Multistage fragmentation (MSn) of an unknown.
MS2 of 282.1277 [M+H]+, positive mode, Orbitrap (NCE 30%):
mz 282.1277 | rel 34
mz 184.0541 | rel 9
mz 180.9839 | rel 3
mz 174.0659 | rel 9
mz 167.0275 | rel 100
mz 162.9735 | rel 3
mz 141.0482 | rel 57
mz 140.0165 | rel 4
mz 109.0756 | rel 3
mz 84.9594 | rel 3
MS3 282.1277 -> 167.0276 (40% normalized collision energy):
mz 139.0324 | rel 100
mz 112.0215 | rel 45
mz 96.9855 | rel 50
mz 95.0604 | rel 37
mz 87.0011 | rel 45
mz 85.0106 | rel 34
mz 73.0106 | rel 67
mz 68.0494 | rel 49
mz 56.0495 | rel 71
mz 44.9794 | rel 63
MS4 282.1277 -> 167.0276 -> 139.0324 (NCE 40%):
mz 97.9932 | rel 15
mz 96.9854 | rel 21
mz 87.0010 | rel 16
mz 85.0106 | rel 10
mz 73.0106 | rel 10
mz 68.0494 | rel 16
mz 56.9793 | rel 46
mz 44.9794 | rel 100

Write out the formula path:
C13H20N3O2S+ -(C6H13NO)-> C7H7N2OS+ -(CO)-> C6H7N2S+
FORMULA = C13H19N3O2S
SMILES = CC(NC(=O)c1cnc(NC2CC2)s1)C1CCOC1
